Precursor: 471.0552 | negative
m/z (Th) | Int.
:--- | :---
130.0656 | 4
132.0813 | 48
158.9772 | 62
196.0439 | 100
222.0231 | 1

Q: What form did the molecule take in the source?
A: [M+HCOO]-
Q: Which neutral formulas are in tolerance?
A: C19H20Cl2N2O3S (-0.4 ppm), C17H22Cl2FO5P (+0.9 ppm), C11H20ClN8O2PS2 (-1.6 ppm), C11H17F3N2O10S (+3.3 ppm), C25H15ClN2OS (-5.6 ppm); 329 CHNOPSFCl formulas within 10 ppm
Q: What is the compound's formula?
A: C19H20Cl2N2O3S
Q: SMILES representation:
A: Clc1cccc(Cl)c1CC(C)NC(=O)N1CCS(=O)(=O)c2ccccc2C1
Q: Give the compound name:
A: N-[1-(2,6-dichlorophenyl)propan-2-yl]-1,1-dioxo-2,3,4,5-tetrahydro-1lambda6,4-benzothiazepine-4-carboxamide
Q: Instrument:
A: Bruker timsTOF Pro 2
Q: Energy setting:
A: 40 eV
Q: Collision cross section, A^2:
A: 196.4
